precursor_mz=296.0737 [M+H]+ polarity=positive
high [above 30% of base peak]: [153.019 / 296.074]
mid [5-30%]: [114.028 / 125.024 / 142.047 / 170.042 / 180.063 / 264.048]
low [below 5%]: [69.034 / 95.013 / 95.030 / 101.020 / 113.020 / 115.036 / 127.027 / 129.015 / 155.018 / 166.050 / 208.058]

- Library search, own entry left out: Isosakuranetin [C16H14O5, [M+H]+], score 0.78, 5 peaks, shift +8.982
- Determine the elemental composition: C14H11F2NO4
- Best-matching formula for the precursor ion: C14H12F2NO4+
- Fragment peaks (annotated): 264.048 C13H8F2NO3+, 180.063 C10H8F2N+, 170.042 C8H6F2NO+, 153.019 C7H5O4+, 142.047 C7H6F2N+, 114.028 C6H4F2+
- Present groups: ester; amide; methoxy; benzene ring; furan; aryl fluoride
- Propose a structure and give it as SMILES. COC(=O)c1ccc(C(=O)N(C)c2ccc(F)c(F)c2)o1
- Proposed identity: methyl 5-[(3,4-difluorophenyl)(methyl)carbamoyl]furan-2-carboxylate
- Which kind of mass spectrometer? Bruker timsTOF Pro 2
- Collision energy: 20/40/60 eV combined
- Collision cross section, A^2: 162.6
